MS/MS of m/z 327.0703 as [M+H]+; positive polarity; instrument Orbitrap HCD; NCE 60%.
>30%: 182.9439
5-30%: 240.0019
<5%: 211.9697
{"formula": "C14H19BrN2O2", "precursor_ion": "C14H20BrN2O2+", "fragments": "240.0019 C10H11BrNO+; 182.9439 C7H4BrO+", "name": "2-Bromo-N-(3-morpholin-4-yl-propyl)-benzamide", "smiles": "O=C(NCCCN1CCOCC1)c1ccccc1Br"}
